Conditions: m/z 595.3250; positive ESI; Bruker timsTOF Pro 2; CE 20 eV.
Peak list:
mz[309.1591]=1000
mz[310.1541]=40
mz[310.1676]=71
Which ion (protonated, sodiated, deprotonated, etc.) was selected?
[2M+Na]+
Based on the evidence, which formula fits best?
C17H22N2O2
